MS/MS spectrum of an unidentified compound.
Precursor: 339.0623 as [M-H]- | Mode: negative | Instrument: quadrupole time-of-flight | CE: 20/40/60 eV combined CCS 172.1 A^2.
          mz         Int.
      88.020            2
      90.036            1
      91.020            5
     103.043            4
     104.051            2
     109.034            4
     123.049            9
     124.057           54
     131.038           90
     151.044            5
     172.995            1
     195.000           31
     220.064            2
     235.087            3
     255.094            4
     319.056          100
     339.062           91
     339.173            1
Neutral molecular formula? C15H14F2N2O3S
Assigned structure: CC(=O)Nc1cc(S(=O)(=O)Nc2cc(C)ccc2F)ccc1F
